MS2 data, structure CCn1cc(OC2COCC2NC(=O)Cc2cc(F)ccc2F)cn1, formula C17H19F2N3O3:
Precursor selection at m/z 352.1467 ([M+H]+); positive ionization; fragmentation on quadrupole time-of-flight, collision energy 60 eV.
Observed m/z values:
80.0494: 0.04
85.0396: 0.09
96.0450: 0.02
97.0399: 0.08
101.0199: 0.05
107.0296: 0.04
107.0610: 0.02
113.0714: 0.18
125.0715: 0.05
127.0357: 1.00
CCS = 173.1
